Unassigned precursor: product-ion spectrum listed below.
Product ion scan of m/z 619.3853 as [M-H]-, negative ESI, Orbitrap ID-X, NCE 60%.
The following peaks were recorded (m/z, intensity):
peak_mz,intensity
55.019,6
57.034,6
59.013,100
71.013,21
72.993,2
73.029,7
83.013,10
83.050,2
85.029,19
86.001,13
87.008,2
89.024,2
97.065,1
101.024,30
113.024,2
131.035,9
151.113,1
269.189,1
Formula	C35H56O9
Smiles	CC(=CCCC(C)C1CC(O)C2(C)C3CCC4C(C)(C)C(OC5OCC(O)C(O)C5O)CCC45CC35CC(O)C12C)C(=O)O
